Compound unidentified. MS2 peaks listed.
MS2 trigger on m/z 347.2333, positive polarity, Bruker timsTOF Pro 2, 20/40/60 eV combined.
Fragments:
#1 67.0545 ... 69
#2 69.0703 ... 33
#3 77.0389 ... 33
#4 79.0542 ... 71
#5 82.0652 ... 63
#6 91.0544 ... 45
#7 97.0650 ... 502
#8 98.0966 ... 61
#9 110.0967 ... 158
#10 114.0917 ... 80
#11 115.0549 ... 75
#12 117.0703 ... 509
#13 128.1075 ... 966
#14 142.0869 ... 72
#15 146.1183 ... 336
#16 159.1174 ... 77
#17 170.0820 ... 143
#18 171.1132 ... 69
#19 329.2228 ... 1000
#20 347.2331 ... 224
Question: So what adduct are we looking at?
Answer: [M+H]+
Question: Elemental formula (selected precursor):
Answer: C20H31N2O3+
Question: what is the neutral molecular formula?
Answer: C20H30N2O3
Question: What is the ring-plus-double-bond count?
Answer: 7
Question: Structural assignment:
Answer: C(=O)(NCC1(C)CCCc2ccccc21)N(C)CC1(O)CCOCC1
